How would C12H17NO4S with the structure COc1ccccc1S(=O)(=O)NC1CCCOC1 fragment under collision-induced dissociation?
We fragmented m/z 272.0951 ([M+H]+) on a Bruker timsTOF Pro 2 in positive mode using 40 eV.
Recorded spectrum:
{67.055, 15%} C5H7+
{77.039, 100%} C6H5+
{79.055, 20%} C6H7+
{84.081, 6%} C5H10N+
{85.066, 22%} C5H9O+
{95.049, 7%} C6H7O+
{97.011, 2%} C5H5S+
{123.044, 12%}
{171.012, 9%} C7H7O3S+
